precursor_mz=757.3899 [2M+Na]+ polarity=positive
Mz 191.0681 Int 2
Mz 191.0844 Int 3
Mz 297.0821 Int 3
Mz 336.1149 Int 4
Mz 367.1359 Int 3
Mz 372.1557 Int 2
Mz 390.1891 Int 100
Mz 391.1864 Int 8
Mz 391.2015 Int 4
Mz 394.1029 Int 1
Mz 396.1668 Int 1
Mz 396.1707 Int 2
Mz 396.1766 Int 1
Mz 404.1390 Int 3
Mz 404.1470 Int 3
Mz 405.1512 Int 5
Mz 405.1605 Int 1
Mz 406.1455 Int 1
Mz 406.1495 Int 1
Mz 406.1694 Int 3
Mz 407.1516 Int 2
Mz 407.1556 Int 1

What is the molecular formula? C20H25N5O2
Any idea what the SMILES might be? CC(CCc1ccc(O)cc1)NC(=O)Nc1cnc2c(cnn2C(C)C)c1
MS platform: Bruker timsTOF Pro 2
Which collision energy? 40 eV
CCS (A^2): 270.9
